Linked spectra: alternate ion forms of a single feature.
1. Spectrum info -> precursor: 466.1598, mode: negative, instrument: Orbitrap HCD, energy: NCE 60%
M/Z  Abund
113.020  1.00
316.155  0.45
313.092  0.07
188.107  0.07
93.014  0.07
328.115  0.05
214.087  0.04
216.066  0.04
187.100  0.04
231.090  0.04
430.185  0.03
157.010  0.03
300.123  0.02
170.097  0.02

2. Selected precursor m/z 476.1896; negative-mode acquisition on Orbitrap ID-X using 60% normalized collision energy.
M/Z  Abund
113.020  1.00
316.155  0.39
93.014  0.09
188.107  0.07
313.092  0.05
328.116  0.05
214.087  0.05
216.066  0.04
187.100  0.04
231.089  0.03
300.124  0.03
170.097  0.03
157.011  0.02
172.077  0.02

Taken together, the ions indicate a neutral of 431.1904 from 466.1598 as [M+Cl]-; 431.1914 from 476.1896 as [M+HCOO]-.
Formula: C24H27F2NO4
What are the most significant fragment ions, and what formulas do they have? from the [M+Cl]- precursor, 316.155 C18H22NO4-; 313.092 C18H13F2NO2-; 188.107 C12H14NO-; 113.020 C6H3F2-; 93.014 C6H2F-
Putative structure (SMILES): CC1=C(C(=O)OCC2CCCO2)C(c2ccc(F)c(F)c2)C2=C(CC(C)(C)CC2=O)N1
